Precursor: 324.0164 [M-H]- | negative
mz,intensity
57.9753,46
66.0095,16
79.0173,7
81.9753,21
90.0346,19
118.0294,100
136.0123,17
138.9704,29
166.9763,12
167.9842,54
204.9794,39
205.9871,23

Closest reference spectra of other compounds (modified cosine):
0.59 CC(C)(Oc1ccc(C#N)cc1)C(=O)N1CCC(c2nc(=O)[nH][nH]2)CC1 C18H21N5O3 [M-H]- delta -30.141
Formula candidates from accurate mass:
C11H17Cl2N3S2 (-1.3 ppm), C12H6F3N5OS (-2.6 ppm), C11H9Cl2N7O (-2.7 ppm); 47 CHNOPSFCl formulas within 5 ppm
Based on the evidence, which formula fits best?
C12H6F3N5OS
Give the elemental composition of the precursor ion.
C12H5F3N5OS-
Label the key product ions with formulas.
204.9794 C5F3N4S-, 118.0294 C7H4NO-, 90.0346 C6H4N-
Proposed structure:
FC(F)(F)c1nnc2sc(Cc3noc4ccccc34)nn12
MS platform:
Orbitrap ID-X, MSn scans merged into one pseudo-MS2
Which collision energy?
stepped or merged NCE 15/20/40/60
